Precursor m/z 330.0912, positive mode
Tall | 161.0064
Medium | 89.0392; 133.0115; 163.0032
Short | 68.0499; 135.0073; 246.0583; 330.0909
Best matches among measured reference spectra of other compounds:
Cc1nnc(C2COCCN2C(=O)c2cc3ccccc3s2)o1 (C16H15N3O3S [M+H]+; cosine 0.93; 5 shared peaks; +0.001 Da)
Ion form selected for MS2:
[M+H]+
Formulas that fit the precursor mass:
C16H15N3O3S (+1.6 ppm), C11H10F3N7O2 (-2.7 ppm), C14H17FNO5P (+3.3 ppm), C10H16N7O2PS (+4.7 ppm); 69 CHNOPSFCl formulas within 10 ppm
Which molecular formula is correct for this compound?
C16H15N3O3S
Fragment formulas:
161.0064 C9H5OS+; 133.0115 C8H5S+
Q: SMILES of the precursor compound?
c1(C(=O)N2CC(O)CC2c2nc(C)no2)cc2ccccc2s1
MS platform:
Bruker timsTOF Pro 2
Energy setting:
stepped 20/40/60 eV
Collision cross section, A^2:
174.4
